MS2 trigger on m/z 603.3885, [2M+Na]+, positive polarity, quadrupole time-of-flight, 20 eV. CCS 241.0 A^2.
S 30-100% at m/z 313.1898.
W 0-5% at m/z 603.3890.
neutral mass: 290.1994
formula: C17H26N2O2
fragments: 313.1898 C17H26N2NaO2+
